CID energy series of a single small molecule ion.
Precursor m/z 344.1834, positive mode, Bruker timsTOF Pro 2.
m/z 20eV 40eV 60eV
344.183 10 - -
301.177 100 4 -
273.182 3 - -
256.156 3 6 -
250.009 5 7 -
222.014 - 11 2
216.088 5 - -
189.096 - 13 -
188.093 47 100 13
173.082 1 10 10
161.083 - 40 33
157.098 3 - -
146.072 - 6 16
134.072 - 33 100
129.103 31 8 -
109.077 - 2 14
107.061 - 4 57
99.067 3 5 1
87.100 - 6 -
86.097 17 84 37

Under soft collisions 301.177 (C15H21N6O+) leads; under hard collisions 134.072 (C7H8N3+) leads.
Question: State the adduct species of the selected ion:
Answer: [M+H]+
Question: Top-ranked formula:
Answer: C16H21N7O2
Question: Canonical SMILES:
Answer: N(C(N)=O)C(CCCC)c1nc(-c2cnn3c(C)cc(C)nc23)no1
